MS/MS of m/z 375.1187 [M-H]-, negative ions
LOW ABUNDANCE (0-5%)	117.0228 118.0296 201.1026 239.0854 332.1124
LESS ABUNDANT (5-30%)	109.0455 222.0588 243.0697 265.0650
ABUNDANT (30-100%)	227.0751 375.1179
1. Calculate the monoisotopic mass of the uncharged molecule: 376.1257
2. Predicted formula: C19H21FN2O3S
3. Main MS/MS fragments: 265.0650 C12H13N2O3S-, 222.0588 C11H12NO2S-, 109.0455 C7H6F-
4. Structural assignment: Cc1ccc(F)cc1C(=O)Nc1ccc(S(=O)(=O)NC2CCCC2)cc1
5. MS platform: Bruker timsTOF Pro 2
6. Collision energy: 40 eV
7. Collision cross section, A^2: 193.5
